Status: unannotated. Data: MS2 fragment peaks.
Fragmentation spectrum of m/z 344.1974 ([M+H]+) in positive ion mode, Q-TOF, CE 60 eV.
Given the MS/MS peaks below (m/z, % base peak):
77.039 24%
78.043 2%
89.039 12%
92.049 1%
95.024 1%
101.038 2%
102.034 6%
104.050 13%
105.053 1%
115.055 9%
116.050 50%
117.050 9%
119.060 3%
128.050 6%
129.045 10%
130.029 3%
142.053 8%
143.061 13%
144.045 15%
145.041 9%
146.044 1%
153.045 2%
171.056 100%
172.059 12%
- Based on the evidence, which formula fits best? C19H25N3O3
- Write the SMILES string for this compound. CC(OC(=O)c1cnn(-c2ccccc2)c1)C(=O)N(C(C)C)C(C)C
- Name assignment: 1-[bis(propan-2-yl)carbamoyl]ethyl 1-phenyl-1H-pyrazole-4-carboxylate
